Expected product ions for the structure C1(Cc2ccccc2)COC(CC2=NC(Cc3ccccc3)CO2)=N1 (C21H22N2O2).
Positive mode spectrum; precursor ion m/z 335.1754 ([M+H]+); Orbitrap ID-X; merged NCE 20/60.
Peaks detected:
(335.175; 100) = C21H23N2O2+, (117.070; 70) = C9H9+, (202.086; 15) = C12H12NO2+, (91.054; 14) = C7H7+, (134.096; 9) = C9H12N+, (86.023; 6), (115.054; 4) = C9H7+, (68.997; 3)
